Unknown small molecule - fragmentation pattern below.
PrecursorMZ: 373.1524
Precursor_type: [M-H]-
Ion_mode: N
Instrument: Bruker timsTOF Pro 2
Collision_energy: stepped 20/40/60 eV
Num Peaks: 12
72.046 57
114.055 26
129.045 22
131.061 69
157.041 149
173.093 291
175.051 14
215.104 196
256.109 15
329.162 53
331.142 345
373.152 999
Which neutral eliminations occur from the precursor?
C2H2O (ketene) to 331.142
Formula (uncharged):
C18H22N4O5
Please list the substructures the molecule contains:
carboxylic acid, amide, pyridine, morpholine, imidazole
Best-matching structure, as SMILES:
CC(=O)N(CC(=O)O)CC1CN(C(=O)Cc2cn3ccccc3n2)CCO1
Identity:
2-(N-{[4-(2-{imidazo[1,2-a]pyridin-2-yl}acetyl)morpholin-2-yl]methyl}acetamido)acetic acid
